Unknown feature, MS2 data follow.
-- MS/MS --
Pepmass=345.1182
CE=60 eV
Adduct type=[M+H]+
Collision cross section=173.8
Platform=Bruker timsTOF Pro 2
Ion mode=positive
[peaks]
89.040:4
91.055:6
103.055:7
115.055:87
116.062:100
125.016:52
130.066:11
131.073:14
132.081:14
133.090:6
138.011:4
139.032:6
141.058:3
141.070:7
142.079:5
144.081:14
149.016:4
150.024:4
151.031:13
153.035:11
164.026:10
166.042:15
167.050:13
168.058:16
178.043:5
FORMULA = C16H19ClF2N2O2
GROUPS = urea, benzene ring, morpholine, aryl chloride
SMILES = CC1C(c2cccc(Cl)c2)OCCN1C(=O)NC1CC1C(F)F
NAME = (2RS&,3RS&)-2-(3-chlorophenyl)-N-[(1RS,2SR)-2-(difluoromethyl)cyclopropyl]-3-methylmorpholine-4-carboxamide
